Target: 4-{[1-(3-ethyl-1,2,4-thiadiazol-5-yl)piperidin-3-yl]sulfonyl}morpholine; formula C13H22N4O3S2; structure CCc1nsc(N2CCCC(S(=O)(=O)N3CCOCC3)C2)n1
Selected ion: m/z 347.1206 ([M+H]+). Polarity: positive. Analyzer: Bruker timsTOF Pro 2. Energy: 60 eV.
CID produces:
# intense [> 30 %]
82.066 88.022 108.069 109.076 114.038 141.049 142.045 168.059
